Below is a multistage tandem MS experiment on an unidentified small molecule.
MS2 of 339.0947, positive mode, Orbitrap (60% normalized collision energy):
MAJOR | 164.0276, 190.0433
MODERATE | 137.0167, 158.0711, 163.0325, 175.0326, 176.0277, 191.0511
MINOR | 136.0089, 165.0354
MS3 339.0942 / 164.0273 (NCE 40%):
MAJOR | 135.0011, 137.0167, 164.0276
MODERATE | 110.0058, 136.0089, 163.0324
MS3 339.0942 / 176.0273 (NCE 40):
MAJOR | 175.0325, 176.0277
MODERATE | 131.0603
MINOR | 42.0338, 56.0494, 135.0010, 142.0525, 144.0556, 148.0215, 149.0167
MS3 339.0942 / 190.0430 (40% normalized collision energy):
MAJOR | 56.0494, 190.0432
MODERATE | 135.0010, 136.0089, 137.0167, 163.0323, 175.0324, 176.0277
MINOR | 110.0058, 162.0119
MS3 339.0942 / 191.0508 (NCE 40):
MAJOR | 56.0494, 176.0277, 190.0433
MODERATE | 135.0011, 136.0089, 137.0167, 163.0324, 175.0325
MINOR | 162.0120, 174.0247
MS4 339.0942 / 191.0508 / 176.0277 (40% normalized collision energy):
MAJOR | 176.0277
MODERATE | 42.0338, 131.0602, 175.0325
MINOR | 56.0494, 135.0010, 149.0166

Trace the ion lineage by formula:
C14H19N4O2S2+, minus C7H13NO2S gives C7H6N3S+
C14H19N4O2S2+, minus C6H13NO2S gives C8H6N3S+
C14H19N4O2S2+, minus C5H11NO2S gives C9H8N3S+
C14H19N4O2S2+, minus C5H10NO2S gives C9H9N3S+, minus CH3 gives C8H6N3S+
Adduct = [M+H]+
Formula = C14H18N4O2S2
Name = N-methyl-N-[(1-{thieno[3,2-d]pyrimidin-4-yl}azetidin-3-yl)methyl]cyclopropanesulfonamide
Smiles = C(C1CN(c2ncnc3ccsc23)C1)N(C)S(=O)(=O)C1CC1
